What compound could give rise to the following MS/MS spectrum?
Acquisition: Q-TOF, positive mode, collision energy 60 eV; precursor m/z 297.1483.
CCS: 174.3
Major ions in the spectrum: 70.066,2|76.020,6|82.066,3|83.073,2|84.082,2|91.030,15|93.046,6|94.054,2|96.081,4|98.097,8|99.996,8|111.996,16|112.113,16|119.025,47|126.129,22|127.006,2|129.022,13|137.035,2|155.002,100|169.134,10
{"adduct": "[M+H]+", "formula": "C14H21ClN4O", "smiles": "C(NC(=O)Nc1cncc(Cl)c1)C1(C)CCN(C)CC1"}
